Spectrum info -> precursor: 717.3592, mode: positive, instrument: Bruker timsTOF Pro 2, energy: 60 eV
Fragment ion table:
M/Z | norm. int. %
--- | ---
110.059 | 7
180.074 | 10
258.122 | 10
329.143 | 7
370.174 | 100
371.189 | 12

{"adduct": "[2M+Na]+", "formula": "C18H25N3O4", "fragments": "370.174 C18H25N3NaO4+, 258.122 C12H17N3NaO2+, 110.059 C6H8NO+", "smiles": "Cc1noc(C)c1CN(Cc1c(C)noc1C)C(=O)COCC1CC1"}
